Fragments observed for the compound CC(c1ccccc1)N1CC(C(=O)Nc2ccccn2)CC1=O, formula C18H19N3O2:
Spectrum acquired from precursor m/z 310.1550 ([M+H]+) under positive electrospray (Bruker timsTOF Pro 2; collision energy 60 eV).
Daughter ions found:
BIG PEAKS (> 30 %): m/z 105.0705	95.0610	79.0544	77.0388
MID-SIZE PEAKS (5–30 %): m/z 149.0718	131.0612	107.0609	103.0549	78.0341
SMALL PEAKS (≤ 5 %): m/z 121.0407
